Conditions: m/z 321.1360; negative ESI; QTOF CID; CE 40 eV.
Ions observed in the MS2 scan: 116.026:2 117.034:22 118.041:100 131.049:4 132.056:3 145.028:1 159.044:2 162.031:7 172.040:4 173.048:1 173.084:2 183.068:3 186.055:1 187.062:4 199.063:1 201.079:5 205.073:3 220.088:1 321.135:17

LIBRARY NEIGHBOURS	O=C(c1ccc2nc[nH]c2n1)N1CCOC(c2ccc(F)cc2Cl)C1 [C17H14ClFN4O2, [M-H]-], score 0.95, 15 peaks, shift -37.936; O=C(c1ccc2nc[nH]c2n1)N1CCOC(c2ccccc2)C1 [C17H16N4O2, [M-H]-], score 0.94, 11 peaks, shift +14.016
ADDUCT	[M-H]-
NEUTRAL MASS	322.1430
CANDIDATE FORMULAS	C18H18N4O2 (+0.9 ppm), C11H18N10S (-1.2 ppm), C10H19F5N4O2 (+1.4 ppm), C14H23FO7 (+1.5 ppm), C16H17F3N4 (+8.5 ppm); 40 CHNOPSFCl formulas within 10 ppm
FORMULA	C18H18N4O2
RDBE	12
SMILES	Cc1ccccc1C1CN(C(=O)c2ccc3nc[nH]c3n2)CCO1
